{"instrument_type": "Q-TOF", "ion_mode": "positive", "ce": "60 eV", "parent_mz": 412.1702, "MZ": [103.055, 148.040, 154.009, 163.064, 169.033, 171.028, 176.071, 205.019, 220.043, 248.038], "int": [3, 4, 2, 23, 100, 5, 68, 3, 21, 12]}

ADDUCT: [M+H]+
FORMULA: C22H25N3O3S
SMILES: COc1ccc(-c2nc(C(=O)NCC(c3ccccc3)N(C)C)cs2)cc1OC
